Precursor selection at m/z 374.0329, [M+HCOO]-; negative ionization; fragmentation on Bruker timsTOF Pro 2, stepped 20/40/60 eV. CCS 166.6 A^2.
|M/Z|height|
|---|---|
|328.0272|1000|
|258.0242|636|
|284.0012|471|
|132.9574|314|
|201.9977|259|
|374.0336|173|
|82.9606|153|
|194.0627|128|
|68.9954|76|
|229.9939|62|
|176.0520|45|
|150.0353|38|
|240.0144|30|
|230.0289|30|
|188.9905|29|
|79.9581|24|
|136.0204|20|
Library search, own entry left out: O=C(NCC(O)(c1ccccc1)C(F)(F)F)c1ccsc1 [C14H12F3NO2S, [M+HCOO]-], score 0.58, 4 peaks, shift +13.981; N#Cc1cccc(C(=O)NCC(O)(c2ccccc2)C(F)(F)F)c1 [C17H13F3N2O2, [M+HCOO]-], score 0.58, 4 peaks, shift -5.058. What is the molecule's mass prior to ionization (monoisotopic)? 329.0345. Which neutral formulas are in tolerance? C11H11F4NO4S (+0.6 ppm), C9H6ClF2N9O (-1.5 ppm), C8H10ClF2N5O5 (+2.6 ppm), C14H10F3NO3S (+4.1 ppm), C9H5F2N7O5 (+8.1 ppm); 87 CHNOPSFCl formulas within 10 ppm. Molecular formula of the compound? C11H11F4NO4S. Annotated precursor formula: C12H12F4NO6S-. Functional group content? sulfone; alcohol; aniline nitrogen; benzene ring; pyrrolidine; trifluoromethyl; aryl fluoride. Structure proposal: O=S(=O)(c1cc(F)ccc1N1CC(O)C(O)C1)C(F)(F)F. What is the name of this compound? (3R,4S)-1-(4-fluoro-2-trifluoromethanesulfonylphenyl)pyrrolidine-3,4-diol.
